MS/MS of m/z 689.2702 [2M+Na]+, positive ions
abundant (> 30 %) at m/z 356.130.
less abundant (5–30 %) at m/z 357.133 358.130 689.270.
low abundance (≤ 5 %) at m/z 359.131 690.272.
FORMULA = C18H23NO3S
FRAGMENTS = 356.130 C18H23NNaO3S+
INSTRUMENT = Bruker timsTOF Pro 2
COLLISION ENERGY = 20 eV
CCS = 261.9
